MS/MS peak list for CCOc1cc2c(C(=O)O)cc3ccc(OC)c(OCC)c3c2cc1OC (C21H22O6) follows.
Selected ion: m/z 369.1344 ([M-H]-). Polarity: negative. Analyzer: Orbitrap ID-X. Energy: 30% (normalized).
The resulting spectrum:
**+++ (>30%)** 238.0621 / 268.0727 / 297.1117
**++ (5-30%)** 222.0672 / 223.0749 / 237.0541 / 253.0487 / 253.0851 / 282.0876 / 296.1036 / 299.0909 / 313.0700
